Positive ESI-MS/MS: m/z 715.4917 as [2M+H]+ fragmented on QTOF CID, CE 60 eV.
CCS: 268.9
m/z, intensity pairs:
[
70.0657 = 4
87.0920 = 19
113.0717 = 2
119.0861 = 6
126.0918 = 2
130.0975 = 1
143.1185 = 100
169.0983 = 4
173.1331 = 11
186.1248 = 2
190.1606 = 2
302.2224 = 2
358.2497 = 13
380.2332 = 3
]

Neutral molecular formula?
C21H31N3O2
Structure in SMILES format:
CCC(=O)N1CCC(NC(=O)NCC2(c3ccc(C)c(C)c3)CCC2)C1
Best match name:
3-{[1-(3,4-dimethylphenyl)cyclobutyl]methyl}-1-(1-propanoylpyrrolidin-3-yl)urea
